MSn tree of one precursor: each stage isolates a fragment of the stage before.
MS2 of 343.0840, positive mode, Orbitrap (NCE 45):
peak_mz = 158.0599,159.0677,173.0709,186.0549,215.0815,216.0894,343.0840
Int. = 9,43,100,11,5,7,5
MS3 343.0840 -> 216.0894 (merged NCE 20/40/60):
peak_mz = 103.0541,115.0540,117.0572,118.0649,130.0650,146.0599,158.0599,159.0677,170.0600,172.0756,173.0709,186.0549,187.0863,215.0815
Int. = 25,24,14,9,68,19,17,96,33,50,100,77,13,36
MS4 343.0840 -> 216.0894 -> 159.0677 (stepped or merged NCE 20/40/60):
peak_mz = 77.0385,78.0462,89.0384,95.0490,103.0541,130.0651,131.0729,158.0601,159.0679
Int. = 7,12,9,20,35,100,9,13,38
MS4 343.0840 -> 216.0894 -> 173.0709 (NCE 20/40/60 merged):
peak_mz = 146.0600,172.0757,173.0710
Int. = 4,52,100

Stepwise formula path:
C18H16ClN2O3+ -(C6H4ClO)-> C12H12N2O2+ -(C2H3NO)-> C10H9NO+
C18H16ClN2O3+ -(C6H4ClO)-> C12H12N2O2+ -(C2H3O)-> C10H9N2O+
{"adduct": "[M+H]+", "formula": "C18H15ClN2O3", "smiles": "c1(OCC(=O)NCc2cncc(-c3ccco3)c2)ccc(Cl)cc1"}
